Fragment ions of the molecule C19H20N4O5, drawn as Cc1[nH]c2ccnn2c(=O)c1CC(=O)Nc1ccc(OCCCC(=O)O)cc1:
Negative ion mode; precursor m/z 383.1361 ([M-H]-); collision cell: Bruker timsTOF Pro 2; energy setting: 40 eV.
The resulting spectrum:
[
- mz 107.0379 intens 7.8
- mz 108.0452 intens 2.1
- mz 132.0477 intens 6.9
- mz 134.0249 intens 6.5
- mz 160.0515 intens 47.7
- mz 161.0593 intens 45.2
- mz 162.0667 intens 26.5
- mz 188.0468 intens 100.0
- mz 296.0922 intens 4.4
- mz 297.1003 intens 22.4
- mz 383.1372 intens 4.9
]
